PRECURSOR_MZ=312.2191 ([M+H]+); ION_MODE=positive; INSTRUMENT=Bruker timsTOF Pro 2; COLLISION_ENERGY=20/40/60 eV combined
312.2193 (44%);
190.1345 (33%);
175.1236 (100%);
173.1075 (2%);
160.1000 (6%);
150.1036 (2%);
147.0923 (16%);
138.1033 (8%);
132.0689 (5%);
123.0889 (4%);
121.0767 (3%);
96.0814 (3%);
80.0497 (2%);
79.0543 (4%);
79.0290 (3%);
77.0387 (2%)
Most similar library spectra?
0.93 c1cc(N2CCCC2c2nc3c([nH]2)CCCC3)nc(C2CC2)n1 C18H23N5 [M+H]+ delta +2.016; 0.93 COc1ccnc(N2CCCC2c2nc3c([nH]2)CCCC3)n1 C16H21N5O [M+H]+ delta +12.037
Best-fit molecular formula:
C18H25N5
How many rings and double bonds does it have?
9
Groups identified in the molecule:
pyrrolidine; imidazole; pyrimidine
Which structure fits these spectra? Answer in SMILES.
CC(C)c1nccc(N2CCCC2c2nc3c([nH]2)CCCC3)n1
